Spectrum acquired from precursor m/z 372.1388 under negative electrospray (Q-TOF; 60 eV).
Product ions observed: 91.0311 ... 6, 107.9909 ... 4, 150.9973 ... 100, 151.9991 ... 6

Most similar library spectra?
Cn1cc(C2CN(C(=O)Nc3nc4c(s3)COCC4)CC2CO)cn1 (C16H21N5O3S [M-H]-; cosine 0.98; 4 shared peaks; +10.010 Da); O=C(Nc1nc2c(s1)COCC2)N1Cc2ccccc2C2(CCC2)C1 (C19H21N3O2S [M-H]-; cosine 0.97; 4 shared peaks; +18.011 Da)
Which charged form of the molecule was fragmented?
[M-H]-
Chemical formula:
C19H23N3O3S
Peak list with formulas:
150.9973 C6H3N2OS-; 107.9909 C5H2NS-
Which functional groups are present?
urea, benzene ring, morpholine, thiazole
Give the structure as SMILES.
O=C(Nc1nc2c(s1)COCC2)N1CCOC(CCc2ccccc2)C1
